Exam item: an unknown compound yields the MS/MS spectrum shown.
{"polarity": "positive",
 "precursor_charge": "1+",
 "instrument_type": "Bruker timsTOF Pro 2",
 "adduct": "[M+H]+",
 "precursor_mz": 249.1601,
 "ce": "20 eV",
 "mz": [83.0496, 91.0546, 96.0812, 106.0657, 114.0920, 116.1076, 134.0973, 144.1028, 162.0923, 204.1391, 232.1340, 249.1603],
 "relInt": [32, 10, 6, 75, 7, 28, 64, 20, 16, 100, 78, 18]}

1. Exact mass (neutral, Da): 248.1525
2. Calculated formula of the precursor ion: C14H21N2O2+
3. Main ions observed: 232.1340 C14H18NO2+, 204.1391 C13H18NO+, 106.0657 C7H8N+
4. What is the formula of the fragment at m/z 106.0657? C7H8N+
5. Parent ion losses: H3N (ammonia) to 232.1340; CH3NO (formamide (or NH3 + CO)) to 204.1391
6. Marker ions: 91.0546 = benzyl/tropylium
7. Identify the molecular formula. C14H20N2O2
8. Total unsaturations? 6
9. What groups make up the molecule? amide, primary amine, benzene ring
10. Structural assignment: CN(CC1CCOC1)C(=O)C(N)c1ccccc1
